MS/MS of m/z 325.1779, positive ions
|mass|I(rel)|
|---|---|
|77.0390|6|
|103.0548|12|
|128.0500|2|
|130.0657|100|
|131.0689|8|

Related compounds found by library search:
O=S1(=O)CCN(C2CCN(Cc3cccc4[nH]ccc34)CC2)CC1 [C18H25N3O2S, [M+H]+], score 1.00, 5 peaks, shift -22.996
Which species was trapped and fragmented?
[M+H]+
Formula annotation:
C17H20N6O
What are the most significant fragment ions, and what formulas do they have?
130.0657 C9H8N+; 77.0390 C6H5+
SMILES:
c1(C(N)=O)ncn(C2CCCN(Cc3cccc4[nH]ccc34)C2)n1
Instrument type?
Bruker timsTOF Pro 2
Collision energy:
60 eV
CCS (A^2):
175.1
